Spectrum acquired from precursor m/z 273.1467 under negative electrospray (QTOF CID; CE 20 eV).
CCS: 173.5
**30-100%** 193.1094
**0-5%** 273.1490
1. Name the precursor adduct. [M-H]-
2. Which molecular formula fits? C13H18N6O
3. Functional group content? amide, tertiary amine, piperidine, imidazole, pyrazole
4. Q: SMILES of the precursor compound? NC(=O)c1cc(C2CCCN(Cc3ncc[nH]3)C2)n[nH]1
